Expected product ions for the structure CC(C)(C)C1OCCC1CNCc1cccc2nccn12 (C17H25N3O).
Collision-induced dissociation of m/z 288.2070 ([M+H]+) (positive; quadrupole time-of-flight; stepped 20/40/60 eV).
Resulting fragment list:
78.034 17
119.061 97
131.061 40
288.208 100
Collision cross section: 172.2
